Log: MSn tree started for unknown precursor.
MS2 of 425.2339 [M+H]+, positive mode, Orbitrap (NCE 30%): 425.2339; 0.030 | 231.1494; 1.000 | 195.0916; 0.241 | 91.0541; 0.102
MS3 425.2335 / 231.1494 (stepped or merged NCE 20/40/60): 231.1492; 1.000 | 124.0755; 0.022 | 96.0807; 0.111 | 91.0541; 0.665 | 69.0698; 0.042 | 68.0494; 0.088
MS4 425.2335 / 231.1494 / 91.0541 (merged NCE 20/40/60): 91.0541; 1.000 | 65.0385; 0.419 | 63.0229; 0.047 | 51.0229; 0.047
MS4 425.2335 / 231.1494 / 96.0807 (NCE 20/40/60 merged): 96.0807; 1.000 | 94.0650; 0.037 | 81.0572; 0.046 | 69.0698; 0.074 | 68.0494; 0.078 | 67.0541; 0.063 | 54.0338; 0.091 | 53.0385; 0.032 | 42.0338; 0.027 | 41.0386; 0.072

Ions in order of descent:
C27H29N4O+, minus C13H10N2 gives C14H19N2O+, minus C7H12N2O gives C7H7+
C27H29N4O+, minus C13H10N2 gives C14H19N2O+, minus C8H9NO gives C6H10N+
FORMULA: C27H28N4O
SMILES: O=C(NCc1ccccc1)C(C1CCNCC1)n1c(-c2ccccc2)nc2ccccc21
